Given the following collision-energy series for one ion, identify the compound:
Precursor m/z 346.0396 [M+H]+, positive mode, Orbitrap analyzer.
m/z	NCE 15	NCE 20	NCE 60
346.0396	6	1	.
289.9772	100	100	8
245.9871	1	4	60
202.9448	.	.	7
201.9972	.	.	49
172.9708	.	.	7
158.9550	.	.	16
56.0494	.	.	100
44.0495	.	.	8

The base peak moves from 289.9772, C8H9BrN3O4+, at the lowest energy to 56.0494, C3H6N+, at the highest.
1. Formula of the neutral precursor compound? C12H16BrN3O4
2. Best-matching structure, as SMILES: CC(C)(C)OC(=O)N1CCn2c(nc(Br)c2C(=O)O)C1
